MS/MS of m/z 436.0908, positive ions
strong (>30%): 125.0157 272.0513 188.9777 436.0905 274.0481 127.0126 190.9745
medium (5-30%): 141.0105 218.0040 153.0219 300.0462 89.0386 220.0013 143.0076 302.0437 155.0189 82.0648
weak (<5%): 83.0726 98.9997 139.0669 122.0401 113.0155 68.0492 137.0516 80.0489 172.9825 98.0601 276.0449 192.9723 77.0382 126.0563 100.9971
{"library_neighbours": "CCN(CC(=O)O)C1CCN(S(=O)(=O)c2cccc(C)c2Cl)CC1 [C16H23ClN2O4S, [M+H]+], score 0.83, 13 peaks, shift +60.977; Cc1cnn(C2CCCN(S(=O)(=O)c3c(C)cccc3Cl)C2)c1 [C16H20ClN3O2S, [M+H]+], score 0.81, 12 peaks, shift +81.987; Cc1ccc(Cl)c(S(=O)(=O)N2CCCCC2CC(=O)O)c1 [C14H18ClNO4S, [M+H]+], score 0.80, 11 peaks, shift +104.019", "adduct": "[M+H]+", "formula": "C20H19ClFN3O3S", "diagnostic_ions": "125.0157 = chlorobenzyl", "smiles": "Cc1ccc(S(=O)(=O)N2CCCC(c3nc(-c4ccc(F)cc4)no3)C2)c(Cl)c1", "instrument": "Bruker timsTOF Pro 2", "collision_energy": "stepped 20/40/60 eV", "ccs": "194.8"}
